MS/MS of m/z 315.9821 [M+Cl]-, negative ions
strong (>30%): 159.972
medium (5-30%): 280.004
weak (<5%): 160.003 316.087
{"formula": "C12H9Cl2N3O", "fragments": "280.004 C12H8Cl2N3O-, 159.972 C6H4Cl2N-", "neutral_losses": "ClH (hydrogen chloride) to 280.004", "smiles": "c1(NC(=O)Nc2cc(Cl)ccc2Cl)cccnc1", "instrument": "Orbitrap ID-X", "collision_energy": "20% (normalized)"}
